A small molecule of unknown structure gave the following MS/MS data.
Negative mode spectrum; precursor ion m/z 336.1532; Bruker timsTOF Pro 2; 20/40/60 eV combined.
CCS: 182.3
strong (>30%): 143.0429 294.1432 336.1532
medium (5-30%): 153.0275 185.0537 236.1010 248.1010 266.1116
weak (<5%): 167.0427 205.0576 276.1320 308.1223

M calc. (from [M-H]-): 336.1532 + 1.0073 = 337.1605 Da
Mass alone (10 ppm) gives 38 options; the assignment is C17H21F2N3O2, error +0.9 ppm, RDBE 8.
Diagnostic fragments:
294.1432 C15H18F2N3O-, loss of ketene (C2H2O)
276.1320 C15H16F2N3-, loss of C2H4O2
266.1116 C13H14F2N3O-, loss of C4H6O
248.1010 C13H12F2N3-, loss of C4H8O2
236.1010 C12H12F2N3-, loss of C5H8O2
205.0576 C11H7F2N2-, loss of C6H13NO2
185.0537 C8H7F2N2O-, loss of C9H13NO
153.0275 C7H3F2N2-, loss of C10H17NO2
143.0429 C6H5F2N2-, loss of C11H15NO2
Rough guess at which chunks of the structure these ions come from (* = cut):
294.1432 *Nc1cc(F)c(F)cc1NC(=O)C1CCN(C2CC2)CC1
185.0537 *Nc1cc(F)c(F)cc1NC(C)=O
143.0429 *Nc1cc(F)c(F)cc1N*
Compound: CC(=O)Nc1cc(F)c(F)cc1NC(=O)C1CCN(C2CC2)CC1; Formula: C17H21F2N3O2
